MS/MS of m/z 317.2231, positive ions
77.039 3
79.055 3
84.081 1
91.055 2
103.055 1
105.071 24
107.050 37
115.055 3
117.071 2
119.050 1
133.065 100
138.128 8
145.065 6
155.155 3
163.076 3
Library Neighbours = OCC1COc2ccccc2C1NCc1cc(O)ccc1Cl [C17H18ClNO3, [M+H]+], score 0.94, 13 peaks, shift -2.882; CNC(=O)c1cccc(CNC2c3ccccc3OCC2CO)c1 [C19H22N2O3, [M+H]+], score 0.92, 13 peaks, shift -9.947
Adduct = [M+H]+
Formula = C19H28N2O2
Fragments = 145.065 C10H9O+, 138.128 C9H16N+, 133.065 C9H9O+, 107.050 C7H7O+, 105.071 C8H9+
Smiles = N1(CC2CC2)CCC(NC2c3ccccc3OCC2CO)CC1
Instrument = Bruker timsTOF Pro 2
Collision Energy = 40 eV
Ccs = 172.9
